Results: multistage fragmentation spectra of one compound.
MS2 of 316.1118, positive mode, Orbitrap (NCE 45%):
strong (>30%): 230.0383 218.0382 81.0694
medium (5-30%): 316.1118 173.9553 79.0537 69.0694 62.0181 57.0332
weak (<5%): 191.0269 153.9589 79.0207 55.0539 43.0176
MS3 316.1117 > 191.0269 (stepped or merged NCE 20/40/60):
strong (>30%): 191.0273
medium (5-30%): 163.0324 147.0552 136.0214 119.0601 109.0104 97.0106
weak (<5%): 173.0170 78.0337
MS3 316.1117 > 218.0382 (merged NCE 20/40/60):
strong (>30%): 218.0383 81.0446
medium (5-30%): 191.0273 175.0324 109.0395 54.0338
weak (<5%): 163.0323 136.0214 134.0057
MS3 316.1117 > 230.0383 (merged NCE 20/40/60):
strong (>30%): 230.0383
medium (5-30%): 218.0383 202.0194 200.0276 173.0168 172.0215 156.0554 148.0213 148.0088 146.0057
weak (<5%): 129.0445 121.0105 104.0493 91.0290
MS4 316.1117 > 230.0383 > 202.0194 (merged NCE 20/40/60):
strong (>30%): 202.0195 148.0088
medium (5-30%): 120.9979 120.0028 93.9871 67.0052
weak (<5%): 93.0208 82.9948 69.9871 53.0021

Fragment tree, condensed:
C16H18N3O2S+ -(C6H10O)-> C10H8N3OS+
C16H18N3O2S+ -(C5H10O)-> C11H8N3OS+ -(CH2N)-> C10H6N2OS+
1. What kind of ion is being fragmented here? [M+H]+
2. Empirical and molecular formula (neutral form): C16H17N3O2S
3. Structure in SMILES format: O=c1c2cc(-c3cccs3)nn2ccn1CC1CCCOC1
